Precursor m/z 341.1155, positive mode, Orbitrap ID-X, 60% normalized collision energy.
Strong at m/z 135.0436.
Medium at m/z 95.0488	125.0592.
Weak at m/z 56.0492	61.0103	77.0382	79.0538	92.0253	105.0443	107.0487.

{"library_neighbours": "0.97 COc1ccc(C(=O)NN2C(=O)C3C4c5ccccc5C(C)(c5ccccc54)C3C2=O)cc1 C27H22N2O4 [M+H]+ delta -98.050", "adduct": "[M+H]+", "formula": "C15H20N2O5S", "precursor_ion": "C15H21N2O5S+", "diagnostic_ions": "135.0436 = methylenedioxybenzyl or methoxybenzoyl", "rdbe": "7", "smiles": "c1(OC)ccc(C(=O)NCC(=O)NC(CCSC)C(=O)O)cc1"}
